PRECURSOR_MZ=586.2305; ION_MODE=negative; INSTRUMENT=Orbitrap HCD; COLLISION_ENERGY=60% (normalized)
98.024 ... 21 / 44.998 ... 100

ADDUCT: [M+HCOO]-
CANDIDATE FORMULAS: C25H37ClF5N3S (+1.1 ppm), C21H39F4NO8S (-1.8 ppm), C29H35NO9 (+2.1 ppm), C20H32ClF4N9O2 (+3.6 ppm); 177 CHNOPSFCl formulas within 5 ppm
FORMULA: C29H35NO9
PRECURSOR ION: C30H36NO11-
CLASS: Steroids and steroid derivatives / Steroid lactones
NAME: 7-deacetylpyripyropene A
SMILES: CC(=O)OCC1(C)C(OC(C)=O)CCC2(C)C1CC(O)C1(C)Oc3cc(-c4cccnc4)oc(=O)c3C(O)C21
